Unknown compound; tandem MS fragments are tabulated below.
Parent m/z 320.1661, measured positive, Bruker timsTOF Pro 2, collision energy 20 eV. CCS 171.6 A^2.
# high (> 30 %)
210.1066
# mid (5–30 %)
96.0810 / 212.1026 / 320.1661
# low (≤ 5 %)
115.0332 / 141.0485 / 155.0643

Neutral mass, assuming [M+H]+: 320.1661 - 1.0073 = 319.1588 Da.
Candidate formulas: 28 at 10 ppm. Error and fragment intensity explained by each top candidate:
C14H21N7S +2.8 ppm, 96%
C13H26ClN5S -2.9 ppm, 96%
C13H25N3O4S +7.0 ppm, 96%
C11H25N7S2 -7.7 ppm, 96%
Explained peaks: C14H21N7S ties C11H25N7S2. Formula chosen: C14H21N7S (+2.8 ppm, RDBE 8).
Consistent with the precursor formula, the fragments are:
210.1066 C10H16N3S+, loss of C4H6N4
155.0643 C7H11N2S+, loss of C7H11N5
141.0485 C6H9N2S+, loss of C8H13N5
115.0332 C4H7N2S+, loss of C10H15N5
96.0810 C6H10N+, loss of C8H12N6S
Give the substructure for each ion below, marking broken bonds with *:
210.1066 *CN1CCN(c2nc(C)cs2)C(C)C1
115.0332 *N(*)c1nc(C)cs1
What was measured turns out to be Cc1csc(N2CCN(Cc3nnnn3C3CC3)CC2C)n1, i.e. C14H21N7S.
